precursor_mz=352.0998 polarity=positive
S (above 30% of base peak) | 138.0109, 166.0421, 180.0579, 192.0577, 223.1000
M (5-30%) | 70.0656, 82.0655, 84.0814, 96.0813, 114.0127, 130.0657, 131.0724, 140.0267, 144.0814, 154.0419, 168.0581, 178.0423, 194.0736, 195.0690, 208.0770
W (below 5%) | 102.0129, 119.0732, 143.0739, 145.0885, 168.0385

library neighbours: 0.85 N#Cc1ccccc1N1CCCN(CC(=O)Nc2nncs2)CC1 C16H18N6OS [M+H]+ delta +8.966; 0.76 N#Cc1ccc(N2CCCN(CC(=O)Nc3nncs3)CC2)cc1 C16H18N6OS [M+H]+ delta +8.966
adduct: [M+H]+
neutral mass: 351.0921
candidate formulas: C15H18ClN5OS (+1.3 ppm), C12H18FN3O6S (+7.1 ppm), C9H18Cl2F3N7 (-7.9 ppm); 97 CHNOPSFCl formulas within 10 ppm
formula: C15H18ClN5OS
fragments: 223.1000 C12H16ClN2+, 192.0577 C11H11ClN+, 180.0579 C10H11ClN+, 166.0421 C9H9ClN+, 138.0109 C7H5ClN+
groups: amide, tertiary amine, aniline nitrogen, benzene ring, aryl chloride
smiles: O=C(CN1CCCN(c2ccccc2Cl)CC1)Nc1nncs1
instrument: Bruker timsTOF Pro 2
collision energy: 40 eV
ccs: 178.9
